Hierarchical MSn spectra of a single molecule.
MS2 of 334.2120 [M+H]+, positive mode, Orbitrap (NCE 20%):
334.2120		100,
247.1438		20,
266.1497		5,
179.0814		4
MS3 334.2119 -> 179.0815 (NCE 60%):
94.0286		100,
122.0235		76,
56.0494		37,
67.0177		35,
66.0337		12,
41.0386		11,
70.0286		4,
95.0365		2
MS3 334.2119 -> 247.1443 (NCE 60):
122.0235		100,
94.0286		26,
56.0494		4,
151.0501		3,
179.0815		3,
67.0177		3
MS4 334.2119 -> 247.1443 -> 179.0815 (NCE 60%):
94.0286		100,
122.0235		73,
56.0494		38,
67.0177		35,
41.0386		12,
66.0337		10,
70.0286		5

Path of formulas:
C18H28N3O3+ -(C9H17NO)-> C9H11N2O2+
C18H28N3O3+ -(C4H9NO)-> C14H19N2O2+ -(C5H8)-> C9H11N2O2+
Determine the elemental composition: C18H27N3O3. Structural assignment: N(CCCN1CCOCC1)C(=O)c1ccnc(OC2CCCC2)c1.
